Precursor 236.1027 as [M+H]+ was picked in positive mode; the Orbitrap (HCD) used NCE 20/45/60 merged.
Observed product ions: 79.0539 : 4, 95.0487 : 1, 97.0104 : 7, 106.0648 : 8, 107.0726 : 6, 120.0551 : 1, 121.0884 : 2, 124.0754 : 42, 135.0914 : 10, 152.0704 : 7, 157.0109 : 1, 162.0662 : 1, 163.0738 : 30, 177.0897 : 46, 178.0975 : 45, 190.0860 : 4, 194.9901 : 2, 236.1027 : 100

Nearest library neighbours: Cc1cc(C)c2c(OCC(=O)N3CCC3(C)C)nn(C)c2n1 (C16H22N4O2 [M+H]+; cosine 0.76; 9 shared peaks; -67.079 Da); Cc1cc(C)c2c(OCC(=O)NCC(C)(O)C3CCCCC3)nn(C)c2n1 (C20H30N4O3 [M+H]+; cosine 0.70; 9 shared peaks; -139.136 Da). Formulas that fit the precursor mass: C9H15F2N3S (-0.2 ppm), C11H13N3O3 (-1.1 ppm), C6H14ClN7O (+2.5 ppm), C6H13F4N3O2 (+4.4 ppm). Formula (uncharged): C11H13N3O3. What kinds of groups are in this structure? carboxylic acid; pyridine; pyrazole. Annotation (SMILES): Cc1cc(C)c2c(OCC(=O)O)nn(C)c2n1. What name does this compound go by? 2-({1,4,6-trimethyl-1H-pyrazolo[3,4-b]pyridin-3-yl}oxy)acetic acid.
